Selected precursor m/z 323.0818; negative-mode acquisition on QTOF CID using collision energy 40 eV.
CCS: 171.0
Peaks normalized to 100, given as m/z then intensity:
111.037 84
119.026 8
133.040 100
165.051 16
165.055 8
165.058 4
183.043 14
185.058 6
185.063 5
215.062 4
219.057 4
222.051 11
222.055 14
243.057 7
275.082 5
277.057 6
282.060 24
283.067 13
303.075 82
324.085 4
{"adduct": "[M-H]-", "formula": "C16H12F4N2O", "smiles": "O=C(Nc1ccncc1F)C1(c2ccc(C(F)(F)F)cc2)CC1"}
